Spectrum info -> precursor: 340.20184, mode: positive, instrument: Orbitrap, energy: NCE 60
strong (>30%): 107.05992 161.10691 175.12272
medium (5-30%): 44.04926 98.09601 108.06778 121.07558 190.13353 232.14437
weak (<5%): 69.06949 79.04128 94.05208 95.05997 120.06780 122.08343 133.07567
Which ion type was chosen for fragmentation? [M+H]+
Elemental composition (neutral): C20H25N3O2
Can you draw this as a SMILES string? c1(OCC(=O)NCC2CCN(c3ccncc3)CC2)ccccc1C
